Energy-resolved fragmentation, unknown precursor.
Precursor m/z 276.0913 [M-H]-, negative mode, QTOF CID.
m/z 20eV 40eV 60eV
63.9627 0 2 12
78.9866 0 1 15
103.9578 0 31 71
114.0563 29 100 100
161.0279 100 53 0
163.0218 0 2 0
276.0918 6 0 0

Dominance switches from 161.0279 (C6H9O3S-) to 114.0563 (C5H8NO2-) across the collision energy range.
Q: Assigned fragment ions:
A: 161.0279 C6H9O3S-, 114.0563 C5H8NO2-, 103.9578 C2O3S-, 78.9866 CH3O2S-, 63.9627 O2S-
Q: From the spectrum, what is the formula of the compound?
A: C11H19NO5S
Q: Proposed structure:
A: C1(C(=O)O)CCN(C(=O)CS(=O)(=O)C(C)(C)C)C1
Q: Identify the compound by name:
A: 1-[2-(2-methylpropane-2-sulfonyl)acetyl]pyrrolidine-3-carboxylic acid
